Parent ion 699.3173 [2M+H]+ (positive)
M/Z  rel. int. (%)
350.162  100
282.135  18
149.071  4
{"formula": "C19H19N5O2", "groups": "amide, benzene ring, pyrazole", "smiles": "O=C(Nc1cccc(-c2noc(C3CC3)n2)c1)c1cnn2c1CCCC2", "instrument": "Bruker timsTOF Pro 2", "collision_energy": "20/40/60 eV combined", "ccs": "266.0"}
